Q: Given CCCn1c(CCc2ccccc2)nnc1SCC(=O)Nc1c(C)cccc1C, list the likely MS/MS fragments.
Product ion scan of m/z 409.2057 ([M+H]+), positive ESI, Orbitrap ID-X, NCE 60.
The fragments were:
- 91.0541, 209 [C7H7+]
- 103.0541, 36 [C8H7+]
- 120.0807, 41 [C8H10N+]
- 122.0963, 46 [C8H12N+]
- 130.0650, 444 [C9H8N+]
- 131.0854, 38
- 132.0807, 86 [C9H10N+]
- 134.0963, 44 [C9H12N+]
- 144.0806, 36 [C10H10N+]
- 159.0916, 226
- 160.0994, 287
- 176.0528, 83 [C10H10NS+]
- 206.0746, 55 [C10H12N3S+]
- 218.0747, 1000 [C11H12N3S+]
- 260.1215, 36 [C14H18N3S+]
- 288.1166, 44 [C15H18N3OS+]
